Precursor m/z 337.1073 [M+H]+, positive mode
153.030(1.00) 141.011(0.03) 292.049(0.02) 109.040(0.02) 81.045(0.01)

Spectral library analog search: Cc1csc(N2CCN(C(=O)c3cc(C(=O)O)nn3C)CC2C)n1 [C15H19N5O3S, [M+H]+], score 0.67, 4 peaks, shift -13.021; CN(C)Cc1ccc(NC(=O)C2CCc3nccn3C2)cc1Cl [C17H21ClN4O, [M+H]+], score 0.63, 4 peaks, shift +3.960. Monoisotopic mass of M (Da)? 336.0989. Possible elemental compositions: C15H17ClN4O3 (+3.3 ppm), C9H19ClF2N4O5 (-3.5 ppm), C11H15F3N6OS (+6.0 ppm); 93 CHNOPSFCl formulas within 10 ppm. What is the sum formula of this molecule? C15H17ClN4O3. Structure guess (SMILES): CN(C)Cc1ccc(NC(=O)c2cc(C(=O)O)nn2C)cc1Cl. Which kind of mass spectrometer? Bruker timsTOF Pro 2. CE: 40 eV. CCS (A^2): 172.1.
